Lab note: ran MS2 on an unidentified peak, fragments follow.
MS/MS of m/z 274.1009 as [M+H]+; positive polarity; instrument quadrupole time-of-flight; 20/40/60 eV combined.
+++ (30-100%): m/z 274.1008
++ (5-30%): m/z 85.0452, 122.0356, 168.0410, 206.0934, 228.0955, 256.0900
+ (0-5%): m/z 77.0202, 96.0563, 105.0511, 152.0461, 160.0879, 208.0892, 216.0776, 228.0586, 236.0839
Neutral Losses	H2O (water) to 256.0900, CH2O2 (formic acid (or H2O + CO)) to 228.0955
Formula	C11H13F2N3O3
Groups	carboxylic acid; amide; pyrazole
Smiles	O=C(O)Cn1ccc(NC(=O)C2(C(F)F)CCC2)n1
